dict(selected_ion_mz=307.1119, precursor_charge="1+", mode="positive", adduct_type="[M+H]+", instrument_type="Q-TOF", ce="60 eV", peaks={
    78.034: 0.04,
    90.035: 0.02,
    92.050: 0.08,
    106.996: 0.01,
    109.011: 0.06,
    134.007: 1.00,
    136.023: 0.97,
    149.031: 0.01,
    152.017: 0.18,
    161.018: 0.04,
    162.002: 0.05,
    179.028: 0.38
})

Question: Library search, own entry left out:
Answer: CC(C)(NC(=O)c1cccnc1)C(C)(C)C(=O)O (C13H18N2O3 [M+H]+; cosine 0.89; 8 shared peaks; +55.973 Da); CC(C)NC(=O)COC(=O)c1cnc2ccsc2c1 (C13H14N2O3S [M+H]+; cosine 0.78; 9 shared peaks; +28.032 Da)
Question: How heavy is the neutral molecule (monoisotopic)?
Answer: 306.1038
Question: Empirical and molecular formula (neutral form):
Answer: C15H18N2O3S
Question: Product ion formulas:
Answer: 179.028 C8H7N2OS+; 162.002 C8H4NOS+; 161.018 C8H5N2S+; 136.023 C7H6NS+; 134.007 C7H4NS+; 92.050 C6H6N+
Question: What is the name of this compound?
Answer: 3,4-dimethyl-3-({thieno[3,2-b]pyridin-6-yl}formamido)pentanoic acid
Question: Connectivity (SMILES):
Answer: c1nc2ccsc2cc1C(=O)NC(C)(CC(=O)O)C(C)C
